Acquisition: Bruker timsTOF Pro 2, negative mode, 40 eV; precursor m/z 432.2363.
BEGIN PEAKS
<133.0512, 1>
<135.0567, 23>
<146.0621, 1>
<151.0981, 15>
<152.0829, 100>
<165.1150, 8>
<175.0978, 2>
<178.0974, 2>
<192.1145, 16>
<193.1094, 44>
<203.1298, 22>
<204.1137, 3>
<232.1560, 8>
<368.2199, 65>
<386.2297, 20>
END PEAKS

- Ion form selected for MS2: [M+HCOO]-
- Based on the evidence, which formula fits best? C19H29N7O2
- Fragment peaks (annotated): 368.2199 C19H26N7O-; 203.1298 C11H15N4-; 193.1094 C9H13N4O-; 152.0829 C7H10N3O-; 135.0567 C7H7N2O-
- What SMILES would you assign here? CCN(C)c1cc(N2CC(O)CC2CNC(=O)CCc2nccn2C)ncn1
